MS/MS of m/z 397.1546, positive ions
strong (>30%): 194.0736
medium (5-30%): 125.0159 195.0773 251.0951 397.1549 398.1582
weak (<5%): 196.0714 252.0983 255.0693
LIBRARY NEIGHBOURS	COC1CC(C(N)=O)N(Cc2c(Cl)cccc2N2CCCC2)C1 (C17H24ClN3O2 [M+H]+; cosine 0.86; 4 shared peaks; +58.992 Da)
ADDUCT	[M+H]+
NEUTRAL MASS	396.1465
CANDIDATE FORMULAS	C20H21ClN6O (+2.0 ppm), C17H24F4N2O2S (-5.4 ppm), C15H18F6N6 (-6.0 ppm), C14H25ClF4N2O4 (+8.6 ppm); 136 CHNOPSFCl formulas within 10 ppm
FORMULA	C20H21ClN6O
SMILES	O=C(NCc1nnnn1-c1ccccc1)C1CCCN1Cc1ccc(Cl)cc1
NAME	1-[(4-chlorophenyl)methyl]-N-[(1-phenyl-1H-1,2,3,4-tetrazol-5-yl)methyl]pyrrolidine-2-carboxamide
INSTRUMENT	Bruker timsTOF Pro 2
COLLISION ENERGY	20 eV
CCS	191.4
